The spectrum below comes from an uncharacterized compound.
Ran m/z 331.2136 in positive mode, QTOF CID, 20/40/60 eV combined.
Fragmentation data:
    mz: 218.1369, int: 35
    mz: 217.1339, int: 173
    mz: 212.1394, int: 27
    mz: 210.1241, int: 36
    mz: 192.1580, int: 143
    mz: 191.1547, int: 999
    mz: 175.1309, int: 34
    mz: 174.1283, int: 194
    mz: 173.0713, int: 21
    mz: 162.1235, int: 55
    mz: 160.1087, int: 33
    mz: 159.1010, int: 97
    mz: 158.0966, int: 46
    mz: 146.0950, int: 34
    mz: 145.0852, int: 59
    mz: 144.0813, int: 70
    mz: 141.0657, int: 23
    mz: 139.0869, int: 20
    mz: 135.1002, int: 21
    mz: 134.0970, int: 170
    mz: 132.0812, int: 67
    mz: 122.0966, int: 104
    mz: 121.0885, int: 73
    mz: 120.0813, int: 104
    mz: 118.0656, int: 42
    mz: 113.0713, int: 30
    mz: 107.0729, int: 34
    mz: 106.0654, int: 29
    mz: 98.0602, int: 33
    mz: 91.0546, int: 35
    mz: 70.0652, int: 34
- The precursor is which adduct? [M+H]+
- Parent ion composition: C18H27N4O2+
- Looking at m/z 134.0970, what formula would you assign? C9H12N+
- Give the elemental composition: C18H26N4O2
- DBE: 8
- Proposed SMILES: CCC1CN(C)c2ccccc2CN1C(=O)NC1CCN(C)C1=O
